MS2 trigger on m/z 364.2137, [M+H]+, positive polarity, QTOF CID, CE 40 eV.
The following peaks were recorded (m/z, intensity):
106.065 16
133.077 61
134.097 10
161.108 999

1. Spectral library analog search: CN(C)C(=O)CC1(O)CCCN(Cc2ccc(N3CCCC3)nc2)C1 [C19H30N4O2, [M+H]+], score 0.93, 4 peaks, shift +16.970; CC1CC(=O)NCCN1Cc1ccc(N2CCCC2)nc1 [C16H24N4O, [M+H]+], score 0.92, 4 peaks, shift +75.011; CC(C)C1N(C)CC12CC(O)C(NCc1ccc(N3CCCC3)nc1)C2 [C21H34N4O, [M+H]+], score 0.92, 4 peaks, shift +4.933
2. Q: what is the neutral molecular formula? C21H25N5O
3. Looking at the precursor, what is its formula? C21H26N5O+
4. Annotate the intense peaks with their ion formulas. 161.108 C10H13N2+; 133.077 C8H9N2+
5. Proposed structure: OCCn1nc(-c2ccccc2)cc1NCc1ccc(N2CCCC2)nc1
